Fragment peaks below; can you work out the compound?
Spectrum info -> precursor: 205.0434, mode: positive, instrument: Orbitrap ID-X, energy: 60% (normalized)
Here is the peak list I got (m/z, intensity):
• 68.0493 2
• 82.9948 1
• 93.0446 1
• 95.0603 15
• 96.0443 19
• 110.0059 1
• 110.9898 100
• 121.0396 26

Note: [M+H]+ assumed; M = 205.0434 - 1.0073 = 204.0361 Da.
8 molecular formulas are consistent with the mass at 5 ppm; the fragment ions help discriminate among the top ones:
C5H11F2O4P -0.9 ppm, 0%
C4H7F3N2O4 +1.6 ppm, 0%
C10H8N2OS +1.9 ppm, 100%
C7H9FN2O2S -3.7 ppm, 100%
C5H3F3N6 -4.9 ppm, 1%
Fragment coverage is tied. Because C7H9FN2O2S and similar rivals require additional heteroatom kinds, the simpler C10H8N2OS is chosen (+1.9 ppm; RDBE 8).
Consistent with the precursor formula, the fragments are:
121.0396 C6H5N2O+, loss of C4H4S
110.9898 C5H3OS+, loss of C5H6N2
95.0603 C5H7N2+, loss of C5H2OS
Fragment-to-structure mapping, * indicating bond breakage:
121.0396 *C(=O)Nc1cccnc1
110.9898 *C(=O)c1cccs1
95.0603 *Nc1cccnc1
Conclusion: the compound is O=C(Nc1cccnc1)c1cccs1, formula C10H8N2OS.
What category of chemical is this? Thiophene carboxylic acids and derivatives
